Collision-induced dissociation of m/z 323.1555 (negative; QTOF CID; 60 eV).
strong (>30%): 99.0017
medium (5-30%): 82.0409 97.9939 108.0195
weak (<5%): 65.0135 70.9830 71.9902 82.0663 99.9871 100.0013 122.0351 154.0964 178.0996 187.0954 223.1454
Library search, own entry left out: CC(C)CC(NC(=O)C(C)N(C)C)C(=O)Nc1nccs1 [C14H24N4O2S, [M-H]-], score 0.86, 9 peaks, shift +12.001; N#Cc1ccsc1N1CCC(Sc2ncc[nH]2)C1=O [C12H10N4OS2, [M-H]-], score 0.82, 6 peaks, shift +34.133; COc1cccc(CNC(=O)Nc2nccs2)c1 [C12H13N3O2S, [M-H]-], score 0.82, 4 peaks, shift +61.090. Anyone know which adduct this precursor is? [M-H]-. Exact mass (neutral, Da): 324.1620. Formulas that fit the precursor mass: C15H30ClO3P (+2.1 ppm), C15H24N4O2S (+2.4 ppm), C14H29ClN2O2S (-3.2 ppm), C12H22F2N4O4 (+5.8 ppm); 32 CHNOPSFCl formulas within 10 ppm. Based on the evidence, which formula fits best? C15H24N4O2S. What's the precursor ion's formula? C15H23N4O2S-. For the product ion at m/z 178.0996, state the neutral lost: C6H11NOS. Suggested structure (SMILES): N(C(=O)C(CC(C)C)NC(=O)C1CCCN1C)c1nccs1.
